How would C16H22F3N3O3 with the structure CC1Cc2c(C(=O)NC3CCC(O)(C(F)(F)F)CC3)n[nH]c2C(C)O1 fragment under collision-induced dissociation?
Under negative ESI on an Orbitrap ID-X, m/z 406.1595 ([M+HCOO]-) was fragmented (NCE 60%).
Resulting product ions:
W below 5%: 54.0344, 80.0501, 194.0927, 44.9977
M 5-30%: 290.1505, 151.0870, 41.9981, 150.0667
S above 30% of base peak: 107.0609, 246.1240, 68.9952
